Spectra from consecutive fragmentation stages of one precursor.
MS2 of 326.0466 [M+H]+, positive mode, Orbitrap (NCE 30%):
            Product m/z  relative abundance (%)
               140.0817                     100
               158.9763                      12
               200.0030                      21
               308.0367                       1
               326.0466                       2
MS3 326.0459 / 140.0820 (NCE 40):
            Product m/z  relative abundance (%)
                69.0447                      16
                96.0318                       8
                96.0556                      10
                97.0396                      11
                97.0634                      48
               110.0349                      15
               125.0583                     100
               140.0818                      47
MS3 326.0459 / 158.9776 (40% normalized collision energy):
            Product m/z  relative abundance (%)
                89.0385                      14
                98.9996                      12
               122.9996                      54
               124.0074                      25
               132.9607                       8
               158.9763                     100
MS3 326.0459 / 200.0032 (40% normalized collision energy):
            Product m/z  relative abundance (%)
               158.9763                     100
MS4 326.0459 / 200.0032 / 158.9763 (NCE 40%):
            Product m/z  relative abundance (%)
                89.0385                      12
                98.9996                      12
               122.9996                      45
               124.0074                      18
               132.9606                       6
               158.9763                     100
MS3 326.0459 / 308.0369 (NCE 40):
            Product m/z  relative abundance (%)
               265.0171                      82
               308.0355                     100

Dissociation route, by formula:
C14H14Cl2N3O2+, minus C8H4Cl2O gives C6H10N3O+
C14H14Cl2N3O2+, minus C5H6N2O2 gives C9H8Cl2N+, minus C2H3N gives C7H5Cl2+
C14H14Cl2N3O2+, minus H2O gives C14H12Cl2N3O+
{"formula": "C14H13Cl2N3O2", "smiles": "COc1cnc(N(C)C(=O)Cc2c(Cl)cccc2Cl)nc1"}
